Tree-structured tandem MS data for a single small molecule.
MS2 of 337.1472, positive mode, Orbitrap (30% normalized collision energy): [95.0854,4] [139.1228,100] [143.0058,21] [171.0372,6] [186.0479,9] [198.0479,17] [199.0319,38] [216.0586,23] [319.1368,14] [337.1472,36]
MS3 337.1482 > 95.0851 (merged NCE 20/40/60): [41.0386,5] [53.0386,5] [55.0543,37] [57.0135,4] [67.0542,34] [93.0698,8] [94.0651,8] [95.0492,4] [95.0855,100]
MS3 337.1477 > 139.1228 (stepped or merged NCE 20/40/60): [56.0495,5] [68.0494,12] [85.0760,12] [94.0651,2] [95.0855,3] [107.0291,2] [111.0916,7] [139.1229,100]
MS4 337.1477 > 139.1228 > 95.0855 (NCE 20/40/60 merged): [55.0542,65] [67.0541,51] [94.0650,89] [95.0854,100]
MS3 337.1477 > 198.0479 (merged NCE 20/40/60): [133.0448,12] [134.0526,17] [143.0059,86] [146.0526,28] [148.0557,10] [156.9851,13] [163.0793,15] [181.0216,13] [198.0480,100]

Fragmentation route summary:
C18H23ClFN2O+ -(C11H12ClFN2O)-> C7H11+
C18H23ClFN2O+ -(C10H8ClFO)-> C8H15N2+ -(CH4N2)-> C7H11+
C18H23ClFN2O+ -(C8H13NO)-> C10H10ClFN+
- Ionization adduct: [M+H]+
- Write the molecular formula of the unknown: C18H22ClFN2O
- Predicted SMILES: C1(NC2CCC(C)(C#N)CC2)CCOC1c1ccc(Cl)c(F)c1
